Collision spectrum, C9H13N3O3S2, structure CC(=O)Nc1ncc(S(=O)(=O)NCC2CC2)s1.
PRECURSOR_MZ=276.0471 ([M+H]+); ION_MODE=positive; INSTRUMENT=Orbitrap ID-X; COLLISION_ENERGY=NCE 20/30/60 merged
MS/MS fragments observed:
43.018:5 43.029:2 55.054:5 59.990:4 72.998:7 100.009:32 101.017:12 116.003:3 151.959:2 179.990:57 191.990:10 197.944:2 234.037:100 276.047:22
